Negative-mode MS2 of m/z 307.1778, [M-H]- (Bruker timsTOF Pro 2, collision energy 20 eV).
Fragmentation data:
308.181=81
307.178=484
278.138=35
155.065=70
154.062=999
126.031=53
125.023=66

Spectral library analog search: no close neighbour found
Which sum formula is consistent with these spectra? C15H24N4O3
Rings/DBs: 6
Give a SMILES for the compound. CCOc1cc(C(=O)NCCC(=O)NC2CCCCC2)n[nH]1
